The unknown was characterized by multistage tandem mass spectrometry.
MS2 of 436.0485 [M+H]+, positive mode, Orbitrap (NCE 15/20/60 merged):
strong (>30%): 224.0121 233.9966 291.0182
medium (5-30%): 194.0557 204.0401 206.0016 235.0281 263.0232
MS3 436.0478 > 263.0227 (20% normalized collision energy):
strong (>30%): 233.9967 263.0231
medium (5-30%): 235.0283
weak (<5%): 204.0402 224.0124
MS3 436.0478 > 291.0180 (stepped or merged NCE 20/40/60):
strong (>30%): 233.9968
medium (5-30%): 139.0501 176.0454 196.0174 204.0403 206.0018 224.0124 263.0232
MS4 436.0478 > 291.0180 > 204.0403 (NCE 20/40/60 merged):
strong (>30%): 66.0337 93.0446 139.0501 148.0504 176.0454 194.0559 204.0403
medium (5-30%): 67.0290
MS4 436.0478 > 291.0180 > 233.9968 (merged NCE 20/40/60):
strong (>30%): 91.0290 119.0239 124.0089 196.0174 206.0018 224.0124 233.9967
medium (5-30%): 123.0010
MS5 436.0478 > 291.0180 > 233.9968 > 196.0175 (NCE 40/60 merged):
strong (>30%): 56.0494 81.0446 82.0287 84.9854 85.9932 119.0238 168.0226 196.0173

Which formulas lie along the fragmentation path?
C17H15ClN5O5S+ -(C7H8ClNO2)-> C10H7N4O3S+
C17H15ClN5O5S+ -(C6H8ClNO)-> C11H7N4O4S+ -(C2HNOS)-> C9H6N3O3+
C17H15ClN5O5S+ -(C6H8ClNO)-> C11H7N4O4S+ -(C2H3NO)-> C9H4N3O3S+
Write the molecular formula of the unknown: C17H14ClN5O5S
In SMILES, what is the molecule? O=C(O)CCc1nc2c(=O)[nH]c(SCC(=O)Nc3cccc(Cl)c3)nc2[nH]c1=O
